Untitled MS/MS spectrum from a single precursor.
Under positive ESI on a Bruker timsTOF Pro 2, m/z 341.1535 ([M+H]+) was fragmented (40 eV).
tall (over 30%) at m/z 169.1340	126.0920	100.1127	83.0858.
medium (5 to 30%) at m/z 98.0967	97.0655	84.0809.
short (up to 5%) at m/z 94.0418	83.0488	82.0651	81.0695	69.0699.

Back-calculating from [M+H]+, 341.1535 - 1.0073 yields a neutral mass of 340.1462 Da.
10 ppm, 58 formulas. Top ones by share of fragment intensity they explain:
C9H24N8O2S2 -0.4 ppm, 100%
C16H24N2O4S +1.6 ppm, 100%
C17H20N6S -2.3 ppm, 100%
C12H24N2O9 -5.8 ppm, 100%
On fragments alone C16H24N2O4S and C17H20N6S are a draw. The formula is C16H24N2O4S (+1.6 ppm, RDBE 6).
So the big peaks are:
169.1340 C9H17N2O+, loss of C7H8O3S
126.0920 C7H12NO+, loss of C9H13NO3S
100.1127 C6H14N+, loss of C10H11NO4S
98.0967 C6H12N+, loss of C10H13NO4S
97.0655 C6H9O+, loss of C10H16N2O3S
84.0809 C5H10N+, loss of C11H15NO4S; tetrahydropyridinium (piperidine type)
83.0858 C6H11+, loss of C10H14N2O4S
The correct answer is N-[2-(4-methanesulfonylphenoxy)ethyl]-4-methylpiperidine-1-carboxamide, C16H24N2O4S, SMILES CC1CCN(C(=O)NCCOc2ccc(S(C)(=O)=O)cc2)CC1.
